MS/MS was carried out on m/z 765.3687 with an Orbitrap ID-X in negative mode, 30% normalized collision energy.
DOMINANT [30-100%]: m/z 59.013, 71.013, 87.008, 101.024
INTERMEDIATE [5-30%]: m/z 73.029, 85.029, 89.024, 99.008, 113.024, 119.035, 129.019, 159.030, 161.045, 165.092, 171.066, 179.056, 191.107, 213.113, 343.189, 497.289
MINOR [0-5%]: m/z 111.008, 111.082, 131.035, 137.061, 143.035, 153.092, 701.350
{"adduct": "[M+HCOO]-", "formula": "C38H56O13", "fragments": "113.024 C5H5O3-, 101.024 C4H5O3-, 87.008 C3H3O3-, 71.013 C3H3O2-, 59.013 C2H3O2-", "diagnostic_ions": "113.024 = hexuronic-acid or hexose ring fragment, 59.013 = acetate or sugar cross-ring ion", "class": "Steroidal glycosides", "smiles": "CC(=O)OC(C)(C)C=CC(=O)C(C)(O)C1C(O)CC2(C)C3CC=C4C(CC(OC5OC(CO)C(O)C(O)C5O)C(=O)C4(C)C)C3(C)C(=O)CC12C", "name": "Arvenin I", "reported_from": "Citrullus colocynthis, Iberis umbellata"}
